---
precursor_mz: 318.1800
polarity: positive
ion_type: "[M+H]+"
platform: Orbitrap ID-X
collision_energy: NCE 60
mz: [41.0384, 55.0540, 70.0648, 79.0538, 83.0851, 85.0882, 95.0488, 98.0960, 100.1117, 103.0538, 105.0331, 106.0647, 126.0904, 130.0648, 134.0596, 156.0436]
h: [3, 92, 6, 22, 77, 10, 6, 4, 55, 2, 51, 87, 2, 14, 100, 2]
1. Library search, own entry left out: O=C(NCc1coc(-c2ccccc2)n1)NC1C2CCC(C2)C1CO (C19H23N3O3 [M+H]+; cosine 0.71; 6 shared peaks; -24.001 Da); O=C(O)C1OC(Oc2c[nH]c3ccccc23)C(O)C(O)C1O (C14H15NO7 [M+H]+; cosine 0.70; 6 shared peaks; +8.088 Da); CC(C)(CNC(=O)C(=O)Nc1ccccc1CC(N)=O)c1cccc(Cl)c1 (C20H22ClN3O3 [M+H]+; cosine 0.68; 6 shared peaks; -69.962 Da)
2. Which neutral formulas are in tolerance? C17H26ClF2N (+1.7 ppm), C14H27ClF3NO (-1.9 ppm), C17H23N3O3 (-3.8 ppm), C15H22F3N3O (+3.9 ppm), C9H25ClFN7O2 (-4.7 ppm); 13 CHNOPSFCl formulas within 5 ppm
3. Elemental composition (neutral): C17H23N3O3
4. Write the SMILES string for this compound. Cc1noc(-c2ccccc2)c1NC(=O)NC(C)(C)C(C)(C)O
